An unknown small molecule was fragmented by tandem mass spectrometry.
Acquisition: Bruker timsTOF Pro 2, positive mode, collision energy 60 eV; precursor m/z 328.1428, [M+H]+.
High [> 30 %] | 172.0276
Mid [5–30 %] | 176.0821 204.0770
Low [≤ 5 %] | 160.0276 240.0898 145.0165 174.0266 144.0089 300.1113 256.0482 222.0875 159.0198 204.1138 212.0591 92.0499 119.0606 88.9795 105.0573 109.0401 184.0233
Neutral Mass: 327.1350
Fragments: 204.0770 C10H10N3O2+, 176.0821 C9H10N3O+, 172.0276 C6H7ClN3O+
Formula: C15H22ClN3O3
Groups: ester; pyrrolidine; aryl chloride
Smiles: CCOC(=O)C1(C(C)C)CCN(c2cnn(C)c(=O)c2Cl)C1
Name: ethyl 1-(5-chloro-1-methyl-6-oxo-1,6-dihydropyridazin-4-yl)-3-(propan-2-yl)pyrrolidine-3-carboxylate
